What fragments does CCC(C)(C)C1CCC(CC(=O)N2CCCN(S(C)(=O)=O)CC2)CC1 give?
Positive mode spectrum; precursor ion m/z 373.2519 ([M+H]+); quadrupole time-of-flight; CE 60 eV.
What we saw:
77.040 Th, 120 "C6H5+"
79.055 Th, 242 "C6H7+"
81.071 Th, 244 "C6H9+"
83.051 Th, 59 "C5H7O+"
85.077 Th, 100
91.055 Th, 120 "C7H7+"
93.071 Th, 312 "C7H9+"
95.086 Th, 332 "C7H11+"
97.102 Th, 103 "C7H13+"
99.093 Th, 693 "C5H11N2+"
101.108 Th, 1000 "C5H13N2+"
105.071 Th, 39 "C8H9+"
107.087 Th, 195 "C8H11+"
108.012 Th, 67 "C2H6NO2S+"
109.102 Th, 110 "C8H13+"
121.102 Th, 118 "C9H13+"
122.028 Th, 84 "C3H8NO2S+"
136.044 Th, 81 "C4H10NO2S+"
151.055 Th, 124
179.086 Th, 873
CCS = 195.7
